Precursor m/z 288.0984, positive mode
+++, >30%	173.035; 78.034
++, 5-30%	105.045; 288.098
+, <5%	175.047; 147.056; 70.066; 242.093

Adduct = [M+H]+
Neutral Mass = 287.0906
Candidate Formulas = C14H13N3O4 (+1.8 ppm), C11H20ClF2NOS (-3.8 ppm), C13H18ClNO4 (-4.6 ppm); 35 CHNOPSFCl formulas within 10 ppm
Formula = C14H13N3O4
Fragments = 173.035 C9H5N2O2+, 78.034 C5H4N+
Diagnostic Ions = 70.066 = pyrrolinium (proline/pyrrolidine immonium)
Smiles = O=C(O)C1CCCN1C(=O)c1cnc2ccccn2c1=O
Instrument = Bruker timsTOF Pro 2
Collision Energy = stepped 20/40/60 eV
Ccs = 159.0
